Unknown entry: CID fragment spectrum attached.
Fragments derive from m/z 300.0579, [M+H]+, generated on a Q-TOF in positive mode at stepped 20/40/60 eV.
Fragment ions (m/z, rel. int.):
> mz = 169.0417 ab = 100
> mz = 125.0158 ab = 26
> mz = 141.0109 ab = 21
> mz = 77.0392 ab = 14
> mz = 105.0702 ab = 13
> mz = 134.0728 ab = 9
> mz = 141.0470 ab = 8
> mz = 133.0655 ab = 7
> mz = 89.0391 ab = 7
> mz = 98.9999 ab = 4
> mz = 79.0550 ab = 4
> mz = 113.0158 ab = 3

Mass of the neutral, [M+H]+ basis: 300.0579 - 1.0073 = 299.0506 Da
Neutral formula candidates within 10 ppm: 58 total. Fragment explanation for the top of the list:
C15H7F2N3O2 0.0 ppm, 100%
C10H13N5O2S2 -1.5 ppm, 100%
C12H14ClN3O2S +3.7 ppm, 100%
C12H8F3N3O3 -3.9 ppm, 100%
While C12H14ClN3O2S and C15H7F2N3O2 explain an equal share of the peaks, the assignment goes to C12H14ClN3O2S (+3.7 ppm, RDBE 7).
Candidate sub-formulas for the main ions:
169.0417 C9H10ClO+, loss of C3H5N3OS
141.0470 C8H10Cl+, loss of C4H5N3O2S
141.0109 C7H6ClO+, loss of C5H9N3OS
133.0655 C9H9O+, loss of C3H6ClN3OS
125.0158 C7H6Cl+, loss of C5H9N3O2S; chlorobenzyl
105.0702 C8H9+, loss of C4H6ClN3O2S
98.9999 C5H4Cl+, loss of C7H11N3O2S
89.0391 C7H5+, loss of C5H10ClN3O2S
77.0392 C6H5+, loss of C6H10ClN3O2S; phenyl
Annotation: CCOc1cccc(Cl)c1Cn1cnnc1S(C)=O, C12H14ClN3O2S
